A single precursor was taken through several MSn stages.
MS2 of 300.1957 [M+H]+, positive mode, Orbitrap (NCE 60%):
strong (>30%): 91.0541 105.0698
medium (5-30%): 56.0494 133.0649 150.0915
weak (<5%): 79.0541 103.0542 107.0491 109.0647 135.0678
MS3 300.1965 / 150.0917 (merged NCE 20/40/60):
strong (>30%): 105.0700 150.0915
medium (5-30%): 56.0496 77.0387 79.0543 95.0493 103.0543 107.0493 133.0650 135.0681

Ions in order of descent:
C19H26NO2+, minus C10H14O gives C9H12NO+
1. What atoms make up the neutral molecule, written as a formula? C19H25NO2
2. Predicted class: Benzene and substituted derivatives / Phenylpropanes
3. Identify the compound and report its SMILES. CC(CCc1ccccc1)NC(C)C(O)c1ccc(O)cc1
4. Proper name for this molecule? Lopac-N-153
